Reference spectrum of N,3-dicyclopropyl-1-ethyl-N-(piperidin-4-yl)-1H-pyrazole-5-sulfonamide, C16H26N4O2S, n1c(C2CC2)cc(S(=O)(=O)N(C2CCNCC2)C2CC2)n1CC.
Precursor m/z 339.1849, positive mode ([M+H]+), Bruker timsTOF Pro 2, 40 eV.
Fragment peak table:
<peaks>
80.051:25,
82.066:57,
84.082:1000,
107.062:41,
108.069:46,
137.108:62,
139.034:53,
155.028:81,
157.044:43,
171.023:152,
201.071:33,
211.055:68,
256.112:543
</peaks>
CCS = 182.2
